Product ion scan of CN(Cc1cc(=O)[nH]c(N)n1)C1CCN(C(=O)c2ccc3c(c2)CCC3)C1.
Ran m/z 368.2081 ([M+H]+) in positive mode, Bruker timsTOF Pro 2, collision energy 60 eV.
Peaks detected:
S over 30%:
115.0558,118.0742,145.0663
M 5 to 30%:
313.1726
